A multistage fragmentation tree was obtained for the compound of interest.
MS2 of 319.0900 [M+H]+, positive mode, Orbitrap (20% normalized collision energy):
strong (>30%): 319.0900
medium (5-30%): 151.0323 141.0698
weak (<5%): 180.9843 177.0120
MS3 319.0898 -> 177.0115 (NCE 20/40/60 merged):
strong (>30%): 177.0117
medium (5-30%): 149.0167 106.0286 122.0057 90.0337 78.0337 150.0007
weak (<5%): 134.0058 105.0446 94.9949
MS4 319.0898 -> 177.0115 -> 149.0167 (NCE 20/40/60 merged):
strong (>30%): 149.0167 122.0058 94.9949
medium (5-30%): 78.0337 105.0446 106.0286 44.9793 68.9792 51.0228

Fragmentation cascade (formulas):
C19H15N2OS+ -(C11H10)-> C8H5N2OS+ -(CO)-> C7H5N2S+
What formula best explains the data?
C19H14N2OS
Compound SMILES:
n1csc2ccc(NC(=O)Cc3cccc4ccccc34)cc12
